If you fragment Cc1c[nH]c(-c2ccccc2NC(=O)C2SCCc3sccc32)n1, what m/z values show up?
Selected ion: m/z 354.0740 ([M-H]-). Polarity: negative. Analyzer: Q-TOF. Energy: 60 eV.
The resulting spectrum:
- WEAK (≤ 5 %): 143.024,155.061 [C10H7N2-],170.072 [C10H8N3-]
- MEDIUM (5–30 %): 117.045,157.064,171.080
- STRONG (> 30 %): 172.088 [C10H10N3-],198.067 [C11H8N3O-]
Ion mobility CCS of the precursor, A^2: 183.6
